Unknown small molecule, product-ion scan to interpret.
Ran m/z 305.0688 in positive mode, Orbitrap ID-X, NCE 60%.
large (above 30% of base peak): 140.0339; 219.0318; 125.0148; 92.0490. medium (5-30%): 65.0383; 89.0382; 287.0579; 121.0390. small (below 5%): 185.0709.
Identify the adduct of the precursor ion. [M+H]+
Monoisotopic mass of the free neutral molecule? 304.0615
Give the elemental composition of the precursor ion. C15H14ClN2O3+
Top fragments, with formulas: 287.0579 C15H12ClN2O2+; 125.0148 C7H6Cl+; 121.0390 C6H5N2O+; 92.0490 C6H6N+; 89.0382 C7H5+
Give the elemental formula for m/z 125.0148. C7H6Cl+
Which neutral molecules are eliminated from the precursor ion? H2O (water) to 287.0579
Marker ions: 125.0148 = chlorobenzyl
Give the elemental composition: C15H13ClN2O3
Unsaturation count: 10
Groups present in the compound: ester, amide, methoxy, benzene ring, pyridine, aryl chloride
Any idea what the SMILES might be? COC(=O)c1cccc(C(=O)Nc2ccc(C)c(Cl)c2)n1
